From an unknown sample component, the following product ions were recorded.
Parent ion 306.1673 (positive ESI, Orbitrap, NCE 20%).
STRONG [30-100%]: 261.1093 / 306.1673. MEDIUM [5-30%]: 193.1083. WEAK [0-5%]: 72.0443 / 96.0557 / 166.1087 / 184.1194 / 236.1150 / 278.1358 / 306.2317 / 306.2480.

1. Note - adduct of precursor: [M+H]+
2. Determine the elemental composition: C13H19N7O2
3. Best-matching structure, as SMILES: CCOc1ccc(Oc2nc(N(C)C)nc(N(C)C)n2)nn1
